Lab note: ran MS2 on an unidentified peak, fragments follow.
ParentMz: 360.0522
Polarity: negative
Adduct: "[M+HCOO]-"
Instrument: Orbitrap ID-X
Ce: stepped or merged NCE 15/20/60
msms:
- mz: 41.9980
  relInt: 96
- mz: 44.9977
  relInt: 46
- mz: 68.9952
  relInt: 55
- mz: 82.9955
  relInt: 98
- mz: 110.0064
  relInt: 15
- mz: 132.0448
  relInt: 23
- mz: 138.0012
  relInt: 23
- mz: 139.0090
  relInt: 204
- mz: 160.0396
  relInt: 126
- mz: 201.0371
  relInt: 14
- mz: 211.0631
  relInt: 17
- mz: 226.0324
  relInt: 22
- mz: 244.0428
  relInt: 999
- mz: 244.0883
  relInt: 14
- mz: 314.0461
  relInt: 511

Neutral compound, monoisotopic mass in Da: 315.0541
Q: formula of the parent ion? C15H13F3NO4S-
Exercise: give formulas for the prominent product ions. 314.0461 C14H11F3NO2S-; 160.0396 C9H6NO2-; 41.9980 CNO-
Which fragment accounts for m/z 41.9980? CNO-
From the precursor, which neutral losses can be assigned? CH2O2 (formic acid from the adduct) to 314.0461
Substructure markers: 41.9980 = cyanate
Q: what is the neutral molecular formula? C14H12F3NO2S
RDBE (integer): 8
Groups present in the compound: amide; alcohol; benzene ring; thiophene; trifluoromethyl
Translate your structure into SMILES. O=C(NCC(O)(c1ccccc1)C(F)(F)F)c1ccsc1
